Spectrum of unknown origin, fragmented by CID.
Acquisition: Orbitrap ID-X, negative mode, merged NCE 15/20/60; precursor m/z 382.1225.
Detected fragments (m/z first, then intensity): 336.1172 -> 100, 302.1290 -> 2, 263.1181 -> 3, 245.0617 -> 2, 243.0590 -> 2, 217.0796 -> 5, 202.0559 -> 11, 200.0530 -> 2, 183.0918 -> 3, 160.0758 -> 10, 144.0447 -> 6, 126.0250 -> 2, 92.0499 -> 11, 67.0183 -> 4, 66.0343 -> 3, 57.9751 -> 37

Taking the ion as [M+HCOO]-, the neutral mass is 382.1225 - 44.9982 = 337.1243 Da.
My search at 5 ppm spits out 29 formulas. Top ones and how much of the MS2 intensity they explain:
C9H17F2N9OS -0.6 ppm, 100%
C19H19N3OS -1.7 ppm, 100%
C11H21ClFN7S -2.6 ppm, 93%
Rather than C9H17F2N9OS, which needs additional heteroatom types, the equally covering C19H19N3OS is selected (-1.7 ppm, RDBE 12).
Main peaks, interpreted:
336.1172 C19H18N3OS-, loss of formic acid from the adduct (CH2O2)
217.0796 C12H13N2S-, loss of C8H7NO3
160.0758 C10H10NO-, loss of C10H10N2O2S
92.0499 C6H6N-, loss of C14H14N2O3S
57.9751 CNS-, loss of C19H20N2O3
Cleaved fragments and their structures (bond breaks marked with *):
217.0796 *C1=C(C)N(C)C(=S)NC1c1ccccc1
160.0758 *C(C)=C(*)C(=O)Nc1ccccc1
92.0499 *Nc1ccccc1
The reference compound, CC1=C(C(=O)Nc2ccccc2)C(c2ccccc2)NC(=S)N1C, has the formula C19H19N3OS.
